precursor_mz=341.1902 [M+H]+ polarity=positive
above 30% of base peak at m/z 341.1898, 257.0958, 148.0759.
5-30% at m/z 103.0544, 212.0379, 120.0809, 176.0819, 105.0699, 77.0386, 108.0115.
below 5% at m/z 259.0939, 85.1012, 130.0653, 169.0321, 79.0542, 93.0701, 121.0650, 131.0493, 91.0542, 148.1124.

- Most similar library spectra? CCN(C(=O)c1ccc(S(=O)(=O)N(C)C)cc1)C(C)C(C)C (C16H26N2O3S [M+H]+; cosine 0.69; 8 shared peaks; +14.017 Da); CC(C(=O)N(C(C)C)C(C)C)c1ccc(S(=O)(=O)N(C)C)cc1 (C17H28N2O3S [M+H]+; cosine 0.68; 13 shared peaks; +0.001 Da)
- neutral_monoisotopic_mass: 340.1821
- What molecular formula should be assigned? C17H28N2O3S
- Formula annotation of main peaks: 257.0958 C11H17N2O3S+, 212.0379 C9H10NO3S+, 148.0759 C9H10NO+, 120.0809 C8H10N+, 108.0115 C2H6NO2S+, 105.0699 C8H9+, 103.0544 C8H7+, 77.0386 C6H5+
- Characteristic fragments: 77.0386 = phenyl
- Elucidated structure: CC(C(=O)NC(C)C(C)(C)C)c1ccc(S(=O)(=O)N(C)C)cc1
- Which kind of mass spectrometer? Bruker timsTOF Pro 2
- Which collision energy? stepped 20/40/60 eV
- Collision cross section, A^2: 187.5
